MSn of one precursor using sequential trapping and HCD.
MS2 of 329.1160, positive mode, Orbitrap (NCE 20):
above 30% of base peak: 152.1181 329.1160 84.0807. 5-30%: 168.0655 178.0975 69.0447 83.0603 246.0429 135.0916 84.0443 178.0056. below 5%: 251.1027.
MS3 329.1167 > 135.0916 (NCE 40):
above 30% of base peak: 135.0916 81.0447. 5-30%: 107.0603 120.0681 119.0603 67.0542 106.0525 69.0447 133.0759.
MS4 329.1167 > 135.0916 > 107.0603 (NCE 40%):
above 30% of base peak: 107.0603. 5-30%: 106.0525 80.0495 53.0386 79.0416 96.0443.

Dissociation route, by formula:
C17H18ClN4O+ -(C9H7ClN2O)-> C8H11N2+ -(C2H4)-> C6H7N2+
1. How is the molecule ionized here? [M+H]+
2. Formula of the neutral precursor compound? C17H17ClN4O
3. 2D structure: O=C(c1cc2cc(Cl)ccc2[nH]1)N1CCCCC1c1ncc[nH]1
